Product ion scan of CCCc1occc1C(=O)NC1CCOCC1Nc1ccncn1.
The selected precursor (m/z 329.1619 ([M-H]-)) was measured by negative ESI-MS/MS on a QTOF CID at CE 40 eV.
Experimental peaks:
300.122: 8 "C15H16N4O3-",
274.106: 10 "C13H14N4O3-",
219.090: 64 "C10H11N4O2-",
204.099: 2,
193.109: 22 "C9H13N4O-",
152.071: 71 "C8H10NO2-",
146.072: 5 "C8H8N3-",
122.025: 17 "C6H4NO2-",
120.059: 4,
109.066: 100 "C7H9O-",
108.057: 5 "C5H6N3-",
107.051: 5 "C7H7O-",
96.011: 10,
94.041: 68 "C4H4N3-",
93.045: 2 "C5H5N2-",
93.035: 2 "C6H5O-",
81.036: 2 "C5H5O-"
